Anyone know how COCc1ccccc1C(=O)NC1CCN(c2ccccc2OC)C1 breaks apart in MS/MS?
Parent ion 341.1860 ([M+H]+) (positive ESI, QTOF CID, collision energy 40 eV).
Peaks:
(91.0545 19) <C7H7+>
(119.0495 42) <C8H7O+>
(133.0526 14) <C8H7NO+>
(136.0762 3) <C8H10NO+>
(149.0601 100) <C9H9O2+>
(160.0759 9) <C10H10NO+>
(161.0837 16) <C10H11NO+>
(174.0914 4) <C11H12NO+>
(176.1075 49) <C11H14NO+>
